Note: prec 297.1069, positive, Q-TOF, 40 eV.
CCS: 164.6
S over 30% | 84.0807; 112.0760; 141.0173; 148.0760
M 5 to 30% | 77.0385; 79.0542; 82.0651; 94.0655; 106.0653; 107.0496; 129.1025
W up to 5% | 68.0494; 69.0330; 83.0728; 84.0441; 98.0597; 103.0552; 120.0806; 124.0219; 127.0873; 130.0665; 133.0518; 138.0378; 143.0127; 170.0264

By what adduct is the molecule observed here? [M+H]+
Give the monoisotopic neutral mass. 296.0995
State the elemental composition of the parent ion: C14H18FN2O2S+
Label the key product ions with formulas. 141.0173 C7H6FS+; 112.0760 C6H10NO+; 107.0496 C7H7O+; 106.0653 C7H8N+; 94.0655 C6H8N+; 84.0807 C5H10N+; 79.0542 C6H7+; 77.0385 C6H5+
Suggest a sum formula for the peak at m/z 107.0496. C7H7O+
Neutral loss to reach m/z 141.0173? C7H12N2O2
Indicative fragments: 84.0807 = tetrahydropyridinium (piperidine type), 77.0385 = phenyl
Formula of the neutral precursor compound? C14H17FN2O2S
Total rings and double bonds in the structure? 7
What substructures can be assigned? amide, thioether, benzene ring, piperidine, aryl fluoride
Candidate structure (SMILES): NC(=O)C1CCN(C(=O)CSc2cccc(F)c2)CC1
